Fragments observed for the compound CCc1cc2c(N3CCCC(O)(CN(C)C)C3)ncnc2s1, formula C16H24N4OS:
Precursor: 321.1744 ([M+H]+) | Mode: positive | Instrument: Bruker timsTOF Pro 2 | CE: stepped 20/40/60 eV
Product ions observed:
m/z: 321.175; rel_int: 999
m/z: 258.106; rel_int: 648
m/z: 276.118; rel_int: 167
m/z: 163.033; rel_int: 109
m/z: 180.060; rel_int: 45
m/z: 148.009; rel_int: 44
m/z: 303.165; rel_int: 37
m/z: 164.032; rel_int: 36
m/z: 243.083; rel_int: 35
m/z: 218.075; rel_int: 29
m/z: 230.076; rel_int: 24
CCS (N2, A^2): 176.2
